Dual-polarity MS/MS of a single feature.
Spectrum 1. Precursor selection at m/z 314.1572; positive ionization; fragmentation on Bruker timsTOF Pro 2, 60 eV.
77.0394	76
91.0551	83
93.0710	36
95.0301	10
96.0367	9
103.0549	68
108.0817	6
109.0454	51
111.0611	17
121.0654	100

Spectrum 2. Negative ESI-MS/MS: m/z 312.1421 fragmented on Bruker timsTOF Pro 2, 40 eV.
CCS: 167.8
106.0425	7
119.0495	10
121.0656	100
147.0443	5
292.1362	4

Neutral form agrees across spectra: 313.1499 from 314.1572 as [M+H]+; 313.1494 from 312.1421 as [M-H]-.
- Which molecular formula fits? C16H21F2NO3
- For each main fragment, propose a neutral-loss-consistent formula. from the [M-H]- precursor, 292.1362 C16H19FNO3-, 147.0443 C9H7O2-, 121.0656 C8H9O-, 119.0495 C8H7O-, 106.0425 C7H6O-
- Annotation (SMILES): CC(C(=O)NCC1(O)CCC(F)(F)CC1)c1cccc(O)c1
